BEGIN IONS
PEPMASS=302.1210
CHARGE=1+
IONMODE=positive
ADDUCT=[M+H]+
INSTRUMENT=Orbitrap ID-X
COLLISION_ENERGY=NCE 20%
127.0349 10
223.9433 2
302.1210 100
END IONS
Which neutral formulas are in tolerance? C17H19NO2S (+0.2 ppm), C15H13F2N5 (-0.6 ppm), C9H15N7O5 (+0.9 ppm), C14H20FNO3S (-3.6 ppm); 18 CHNOPSFCl formulas within 5 ppm
Chemical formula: C15H13F2N5
Structure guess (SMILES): Fc1cccc(F)c1CNc1ncnc2c1ncn2C1CC1
Putative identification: 9-cyclopropyl-N-[(2,6-difluorophenyl)methyl]-9H-purin-6-amine
